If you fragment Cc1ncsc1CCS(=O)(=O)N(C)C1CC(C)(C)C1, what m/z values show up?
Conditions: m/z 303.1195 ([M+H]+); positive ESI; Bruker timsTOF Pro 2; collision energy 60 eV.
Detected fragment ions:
99.0141 5
99.0267 9
112.0218 8
126.0376 100
Collision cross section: 173.5
